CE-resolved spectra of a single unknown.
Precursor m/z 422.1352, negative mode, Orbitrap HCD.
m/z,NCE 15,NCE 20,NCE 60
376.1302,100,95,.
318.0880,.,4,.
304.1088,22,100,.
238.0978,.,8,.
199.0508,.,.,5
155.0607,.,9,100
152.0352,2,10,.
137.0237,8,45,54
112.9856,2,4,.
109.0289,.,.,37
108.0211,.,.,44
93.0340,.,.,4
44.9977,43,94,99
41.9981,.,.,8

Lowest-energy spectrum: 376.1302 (C21H18N3O4-) on top. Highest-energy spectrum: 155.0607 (C10H7N2-) on top.
adduct	[M+HCOO]-
fragments	376.1302 C21H18N3O4-, 304.1088 C18H14N3O2-, 155.0607 C10H7N2-, 109.0289 C6H5O2-, 44.9977 CHO2-
formula	C21H19N3O4
smiles	CC(Oc1ccc2c(c1)OCO2)C(=O)NCc1cccnc1-c1ccncc1
